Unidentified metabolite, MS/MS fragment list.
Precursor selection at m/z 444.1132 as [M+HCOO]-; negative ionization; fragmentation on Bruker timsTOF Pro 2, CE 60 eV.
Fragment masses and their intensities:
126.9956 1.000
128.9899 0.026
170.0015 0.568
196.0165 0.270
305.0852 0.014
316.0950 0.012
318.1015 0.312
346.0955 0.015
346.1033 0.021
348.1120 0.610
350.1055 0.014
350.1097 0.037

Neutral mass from [M+HCOO]-: 444.1132 - 44.9982 = 399.1150 Da.
Accurate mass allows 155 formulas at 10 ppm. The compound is C18H20ClF2N3O3 (-2.8 ppm, 9 rings plus double bonds).
Peak-by-peak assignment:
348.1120 C17H19ClN3O3-, loss of C2H2F2O2
318.1015 C16H17ClN3O2-, loss of C3H4F2O3
170.0015 C7H5ClNO2-, loss of C12H16F2N2O3
126.9956 C6H4ClO-, loss of C13H17F2N3O4
Explained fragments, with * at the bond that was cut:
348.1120 *Oc1ccc(Cl)cc1C(=O)NC1CCc2c(nc(C)n2CCO)C1
170.0015 *NC(=O)c1cc(Cl)ccc1O*
126.9956 *Oc1ccc(Cl)cc1*
Pretty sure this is Cc1nc2c(n1CCO)CCC(NC(=O)c1cc(Cl)ccc1OC(F)F)C2 - formula checks out as C18H20ClF2N3O3.
